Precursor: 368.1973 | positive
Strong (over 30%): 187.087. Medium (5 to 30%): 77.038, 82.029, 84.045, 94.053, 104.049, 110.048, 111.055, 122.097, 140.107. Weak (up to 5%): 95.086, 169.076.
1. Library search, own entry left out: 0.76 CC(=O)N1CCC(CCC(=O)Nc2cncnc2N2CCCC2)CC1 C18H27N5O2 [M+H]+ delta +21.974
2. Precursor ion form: [M+H]+
3. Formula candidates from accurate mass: C21H25N3O3 (+1.2 ppm), C14H30FN5OS2 (+6.7 ppm), C14H30N3O6P (+7.6 ppm); 49 CHNOPSFCl formulas within 10 ppm
4. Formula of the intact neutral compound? C21H25N3O3
5. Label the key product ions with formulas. 187.087 C11H11N2O+; 140.107 C8H14NO+; 122.097 C8H12N+; 111.055 C5H7N2O+; 110.048 C5H6N2O+; 104.049 C7H6N+; 94.053 C5H6N2+; 82.029 C4H4NO+
6. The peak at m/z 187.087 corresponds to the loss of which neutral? C10H15NO2
7. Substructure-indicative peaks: 77.038 = phenyl
8. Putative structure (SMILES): CC(=O)N1CCC(CCC(=O)Nc2cnccc2Oc2ccccc2)CC1
9. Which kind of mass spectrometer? Bruker timsTOF Pro 2
10. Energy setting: 60 eV
11. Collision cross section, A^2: 188.2
